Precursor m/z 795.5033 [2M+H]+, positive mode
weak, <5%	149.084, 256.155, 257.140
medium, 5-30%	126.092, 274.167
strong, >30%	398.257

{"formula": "C22H31N5O2", "fragments": "398.257 C22H32N5O2+, 274.167 C14H20N5O+, 257.140 C14H17N4O+, 126.092 C7H12NO+", "name": "4-(2-cyclohexylacetamido)-N-{3-methyl-1H-pyrazolo[3,4-b]pyridin-5-yl}cyclohexane-1-carboxamide", "smiles": "Cc1n[nH]c2ncc(NC(=O)C3CCC(NC(=O)CC4CCCCC4)CC3)cc12", "instrument": "Bruker timsTOF Pro 2", "collision_energy": "20/40/60 eV combined", "ccs": "284.6"}
